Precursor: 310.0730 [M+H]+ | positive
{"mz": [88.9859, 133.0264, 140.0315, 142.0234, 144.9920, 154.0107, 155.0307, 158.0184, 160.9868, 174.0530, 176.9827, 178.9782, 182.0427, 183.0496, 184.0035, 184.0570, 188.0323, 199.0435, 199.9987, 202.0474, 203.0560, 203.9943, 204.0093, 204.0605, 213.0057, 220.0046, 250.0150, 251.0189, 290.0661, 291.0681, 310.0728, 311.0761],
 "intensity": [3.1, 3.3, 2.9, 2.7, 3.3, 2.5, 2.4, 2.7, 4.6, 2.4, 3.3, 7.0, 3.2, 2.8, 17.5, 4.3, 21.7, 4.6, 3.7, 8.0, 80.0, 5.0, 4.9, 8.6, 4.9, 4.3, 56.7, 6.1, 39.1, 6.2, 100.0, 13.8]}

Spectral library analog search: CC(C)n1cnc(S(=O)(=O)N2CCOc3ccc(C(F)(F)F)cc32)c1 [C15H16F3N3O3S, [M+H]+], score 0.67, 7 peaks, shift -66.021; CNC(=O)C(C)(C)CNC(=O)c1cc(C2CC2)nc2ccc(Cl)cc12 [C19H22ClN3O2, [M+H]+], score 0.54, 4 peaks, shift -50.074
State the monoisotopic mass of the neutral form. 309.0646
Formulas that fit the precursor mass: C12H14F3NO3S (+3.5 ppm), C8H14F3NO8 (-4.6 ppm), C8H13FN5O5P (+6.1 ppm), C10H14ClF2N5S (+9.9 ppm); 59 CHNOPSFCl formulas within 10 ppm
What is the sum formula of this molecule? C12H14F3NO3S
Annotate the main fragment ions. 290.0661 C12H14F2NO3S+, 250.0150 C9H7F3NO2S+, 220.0046 C8H5F3NOS+, 213.0057 C9H5F2NOS+, 202.0474 C9H7F3NO+, 188.0323 C8H5F3NO+, 184.0570 C9H8F2NO+, 133.0264 C6H4F3+
Which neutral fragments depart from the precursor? FH (hydrogen fluoride) to 290.0661
Candidate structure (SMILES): CCCS(=O)(=O)N1CCOc2c1cccc2C(F)(F)F
State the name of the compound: 4-(propane-1-sulfonyl)-8-(trifluoromethyl)-3,4-dihydro-2H-1,4-benzoxazine
Instrument: Bruker timsTOF Pro 2
Energy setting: stepped 20/40/60 eV
